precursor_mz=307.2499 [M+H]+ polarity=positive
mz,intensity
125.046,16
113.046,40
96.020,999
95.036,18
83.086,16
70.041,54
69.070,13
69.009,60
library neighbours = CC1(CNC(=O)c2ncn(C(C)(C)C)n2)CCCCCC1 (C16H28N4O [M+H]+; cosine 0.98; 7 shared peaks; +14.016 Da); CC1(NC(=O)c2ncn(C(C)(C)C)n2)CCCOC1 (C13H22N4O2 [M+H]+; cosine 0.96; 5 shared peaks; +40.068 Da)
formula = C17H30N4O
fragments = 96.020 C3H2N3O+, 70.041 C2H4N3+
rdbe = 5
groups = amide, pyrrolidine
smiles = CCCC1(CCC)CCCN1C(=O)c1ncn(C(C)(C)C)n1
instrument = Bruker timsTOF Pro 2
collision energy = 60 eV
